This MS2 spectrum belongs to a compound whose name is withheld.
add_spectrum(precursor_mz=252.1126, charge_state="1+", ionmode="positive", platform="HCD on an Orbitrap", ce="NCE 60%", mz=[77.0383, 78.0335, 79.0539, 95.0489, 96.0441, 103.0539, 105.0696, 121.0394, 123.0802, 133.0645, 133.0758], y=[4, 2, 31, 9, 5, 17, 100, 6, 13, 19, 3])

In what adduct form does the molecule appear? [M+H]+
Anyone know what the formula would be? C15H13N3O
Putative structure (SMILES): Cc1ccc(C)c(-c2nc(-c3ccccn3)no2)c1
